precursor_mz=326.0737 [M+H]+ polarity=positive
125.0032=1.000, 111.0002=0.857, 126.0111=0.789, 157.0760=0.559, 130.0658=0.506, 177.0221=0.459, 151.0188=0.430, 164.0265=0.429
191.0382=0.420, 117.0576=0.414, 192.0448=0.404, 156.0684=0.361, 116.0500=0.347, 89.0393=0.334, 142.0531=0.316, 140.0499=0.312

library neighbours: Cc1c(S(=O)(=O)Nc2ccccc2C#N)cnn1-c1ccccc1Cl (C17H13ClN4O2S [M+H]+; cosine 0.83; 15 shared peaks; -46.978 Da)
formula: C14H16ClN3O2S
groups: sulfonamide, benzene ring, pyrazole, aryl chloride
smiles: Cc1c(S(=O)(=O)NC2(C)CC2)cnn1-c1ccc(Cl)cc1
instrument: Bruker timsTOF Pro 2
collision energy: 60 eV
ccs: 178.5
